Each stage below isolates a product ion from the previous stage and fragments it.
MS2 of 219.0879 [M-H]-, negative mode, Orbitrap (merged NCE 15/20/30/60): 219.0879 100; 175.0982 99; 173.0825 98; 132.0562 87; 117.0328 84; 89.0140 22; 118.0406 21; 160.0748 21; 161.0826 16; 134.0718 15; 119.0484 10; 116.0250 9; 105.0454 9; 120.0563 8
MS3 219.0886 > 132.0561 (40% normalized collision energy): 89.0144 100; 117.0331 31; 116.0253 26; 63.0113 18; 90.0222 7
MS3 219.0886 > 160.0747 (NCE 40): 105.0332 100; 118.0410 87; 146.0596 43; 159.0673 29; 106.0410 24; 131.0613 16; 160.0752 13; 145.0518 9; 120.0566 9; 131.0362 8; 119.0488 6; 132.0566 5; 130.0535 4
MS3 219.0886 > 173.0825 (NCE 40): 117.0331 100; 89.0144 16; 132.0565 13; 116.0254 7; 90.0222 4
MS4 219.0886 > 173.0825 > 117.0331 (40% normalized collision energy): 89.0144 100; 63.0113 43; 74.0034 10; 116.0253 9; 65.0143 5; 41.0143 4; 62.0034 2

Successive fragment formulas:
C10H11N4O2- -(C3H5NO2)-> C7H6N3-
C10H11N4O2- -(C2H3O2)-> C8H8N4-
C10H11N4O2- -(CH2O2)-> C9H9N4-
FORMULA: C10H12N4O2
SMILES: Cc1nn(C)cc1-c1ccn(CC(=O)O)n1
